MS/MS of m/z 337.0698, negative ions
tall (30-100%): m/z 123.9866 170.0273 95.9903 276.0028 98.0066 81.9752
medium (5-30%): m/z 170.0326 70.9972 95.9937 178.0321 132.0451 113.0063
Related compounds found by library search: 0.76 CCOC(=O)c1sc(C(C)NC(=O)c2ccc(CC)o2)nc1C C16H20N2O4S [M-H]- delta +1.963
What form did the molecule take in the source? [M-H]-
Determine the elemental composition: C15H18N2O3S2
Which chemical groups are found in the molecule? ester; amide; thiophene; thiazole
Enter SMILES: CCOC(=O)c1sc(C(C)NC(=O)c2cscc2C)nc1C
What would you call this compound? ethyl 4-methyl-2-{1-[(4-methylthiophen-3-yl)formamido]ethyl}-1,3-thiazole-5-carboxylate
Instrument: Bruker timsTOF Pro 2
Energy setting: 40 eV
Collision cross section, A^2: 184.7
